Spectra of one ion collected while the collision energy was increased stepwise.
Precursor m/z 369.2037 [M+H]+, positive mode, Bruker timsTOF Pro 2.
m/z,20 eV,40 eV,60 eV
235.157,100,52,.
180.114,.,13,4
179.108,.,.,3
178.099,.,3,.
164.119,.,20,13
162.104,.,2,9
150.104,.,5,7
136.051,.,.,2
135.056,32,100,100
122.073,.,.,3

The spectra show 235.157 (C12H19N4O+) as the strongest signal at low energy, with 135.056 (C7H7N2O+) taking its place at high energy.
Fragments	235.157 C12H19N4O+; 180.114 C9H14N3O+; 164.119 C9H14N3+; 135.056 C7H7N2O+
Formula	C19H24N6O2
Smiles	Cc1cc(NC(=O)N2CCOC(c3ccnc(N4CCCC4)n3)C2)ccn1
